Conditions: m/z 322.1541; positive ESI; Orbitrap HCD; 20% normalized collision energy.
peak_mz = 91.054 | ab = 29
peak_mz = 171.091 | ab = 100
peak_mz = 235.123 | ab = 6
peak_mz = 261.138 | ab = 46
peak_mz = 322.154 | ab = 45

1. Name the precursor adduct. [M+H]+
2. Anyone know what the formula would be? C19H19N3O2
3. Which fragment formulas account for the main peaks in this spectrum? 171.091 C11H11N2+; 91.054 C7H7+
4. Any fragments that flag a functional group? 91.054 = benzyl/tropylium
5. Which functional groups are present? carbamate; benzene ring; imidazole
6. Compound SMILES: CC(NC(=O)OCc1ccccc1)c1ncc(-c2ccccc2)[nH]1
